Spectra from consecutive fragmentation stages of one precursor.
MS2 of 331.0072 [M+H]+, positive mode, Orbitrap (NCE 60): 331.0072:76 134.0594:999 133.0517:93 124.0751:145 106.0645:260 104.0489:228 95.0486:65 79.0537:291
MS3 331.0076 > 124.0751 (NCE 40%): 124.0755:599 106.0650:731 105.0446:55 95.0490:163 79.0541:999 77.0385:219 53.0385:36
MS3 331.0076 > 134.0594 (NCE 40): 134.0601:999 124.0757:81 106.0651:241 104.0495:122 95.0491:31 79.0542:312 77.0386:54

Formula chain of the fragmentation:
C15H12BrN2O2+ -(C7H4BrNO)-> C8H8NO+
Formula:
C15H11BrN2O2
Canonical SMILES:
Cc1ccc2oc(C(=O)Nc3cccc(Br)c3)cc2n1
Name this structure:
N-(3-bromophenyl)-5-methylfuro[3,2-b]pyridine-2-carboxamide
